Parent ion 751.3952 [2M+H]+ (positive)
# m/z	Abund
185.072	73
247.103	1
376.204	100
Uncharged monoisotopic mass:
375.1947
Elemental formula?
C23H25N3O2
Structure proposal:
Cc1ccn(-c2ccc(C(=O)N3CCC(COc4ccccc4)CC3)cc2)n1
Instrument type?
Bruker timsTOF Pro 2
Energy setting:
40 eV
Collision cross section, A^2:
271.2
